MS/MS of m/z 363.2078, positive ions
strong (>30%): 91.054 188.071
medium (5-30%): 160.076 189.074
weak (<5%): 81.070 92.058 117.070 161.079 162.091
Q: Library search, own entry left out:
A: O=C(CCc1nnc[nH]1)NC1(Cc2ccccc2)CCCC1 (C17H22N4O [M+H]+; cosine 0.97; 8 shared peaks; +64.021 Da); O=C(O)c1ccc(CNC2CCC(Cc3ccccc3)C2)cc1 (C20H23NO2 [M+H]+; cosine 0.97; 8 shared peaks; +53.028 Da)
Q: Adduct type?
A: [M+H]+
Q: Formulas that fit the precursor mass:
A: C16H26N8S (+1.1 ppm), C23H26N2O2 (+3.0 ppm), C15H27F5N2O2 (+3.5 ppm), C17H31FN2O3S (-9.4 ppm); 41 CHNOPSFCl formulas within 10 ppm
Q: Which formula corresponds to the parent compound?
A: C23H26N2O2
Q: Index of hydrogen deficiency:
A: 12
Q: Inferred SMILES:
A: O=C(NCC1(c2ccccc2)CCCC1)c1cccc(N2CCCC2=O)c1
Q: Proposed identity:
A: 3-(2-oxopyrrolidin-1-yl)-N-[(1-phenylcyclopentyl)methyl]benzamide
Q: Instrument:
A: Bruker timsTOF Pro 2
Q: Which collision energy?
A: 40 eV
Q: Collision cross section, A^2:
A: 190.7
